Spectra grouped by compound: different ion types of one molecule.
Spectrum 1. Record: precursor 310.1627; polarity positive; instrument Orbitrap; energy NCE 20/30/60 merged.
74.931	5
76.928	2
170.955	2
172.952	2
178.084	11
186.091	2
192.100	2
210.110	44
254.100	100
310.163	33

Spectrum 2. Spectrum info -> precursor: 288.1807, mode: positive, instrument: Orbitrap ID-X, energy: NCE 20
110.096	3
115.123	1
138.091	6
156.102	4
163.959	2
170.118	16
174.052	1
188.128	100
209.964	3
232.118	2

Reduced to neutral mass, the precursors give 287.1735 from 310.1627 as [M+Na]+, 287.1734 from 288.1807 as [M+H]+.
Q: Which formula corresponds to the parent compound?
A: C14H25NO5
Q: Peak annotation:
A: from the [M+H]+ precursor, 188.128 C9H18NO3+; 170.118 C9H16NO2+; 156.102 C8H14NO2+; 138.091 C8H12NO+; 110.096 C7H12N+
Q: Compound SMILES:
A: COC(=O)C(C)C(O)C1CCCN1C(=O)OC(C)(C)C
Q: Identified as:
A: N-Boc-dolaproine-methyl
